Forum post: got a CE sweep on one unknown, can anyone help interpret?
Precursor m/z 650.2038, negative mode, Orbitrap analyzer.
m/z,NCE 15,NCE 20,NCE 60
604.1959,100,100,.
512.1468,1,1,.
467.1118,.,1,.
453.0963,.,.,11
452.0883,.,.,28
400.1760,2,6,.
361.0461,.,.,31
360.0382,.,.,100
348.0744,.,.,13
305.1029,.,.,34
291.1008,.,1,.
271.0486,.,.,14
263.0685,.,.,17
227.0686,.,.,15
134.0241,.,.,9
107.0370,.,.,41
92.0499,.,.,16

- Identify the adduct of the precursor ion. [M+HCOO]-
- Propose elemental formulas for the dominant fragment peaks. 604.1959 C32H26F4N5O3-; 92.0499 C6H6N-
- Write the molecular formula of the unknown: C32H27F4N5O3
- Elucidated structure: CCOc1ccc(-n2c(C(C)N(Cc3cccnc3)C(=O)Cc3ccc(F)c(C(F)(F)F)c3)nc3ncccc3c2=O)cc1
